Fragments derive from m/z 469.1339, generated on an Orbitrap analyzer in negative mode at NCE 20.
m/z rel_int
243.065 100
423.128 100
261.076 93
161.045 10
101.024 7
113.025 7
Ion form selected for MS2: [M+HCOO]-
What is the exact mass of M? 424.1369
Looking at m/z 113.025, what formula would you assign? C5H5O3-
What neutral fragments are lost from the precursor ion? CH2O2 (formic acid from the adduct) to 423.128
Provide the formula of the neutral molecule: C20H24O10
Sum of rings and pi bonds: 9
To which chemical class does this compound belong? Coumarins and derivatives / Furanocoumarins
Which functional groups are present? alcohol, glycoside, benzene ring
Propose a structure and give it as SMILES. CC(C)(O)C1Oc2cc3oc(=O)ccc3cc2C1OC1OC(CO)C(O)C(O)C1O
